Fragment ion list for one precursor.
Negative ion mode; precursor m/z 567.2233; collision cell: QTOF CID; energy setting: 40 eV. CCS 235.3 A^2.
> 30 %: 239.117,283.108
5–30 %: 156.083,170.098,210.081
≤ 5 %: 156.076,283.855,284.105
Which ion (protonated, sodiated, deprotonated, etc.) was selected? [2M-H]-. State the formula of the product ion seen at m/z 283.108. C16H15N2O3-. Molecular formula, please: C16H16N2O3. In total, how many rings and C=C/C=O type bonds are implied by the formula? 10. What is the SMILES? Cc1ccc2cc(C(=O)NC3(C(=O)O)CC3)c(C)nc2c1. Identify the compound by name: 1-(2,7-dimethylquinoline-3-amido)cyclopropane-1-carboxylic acid.
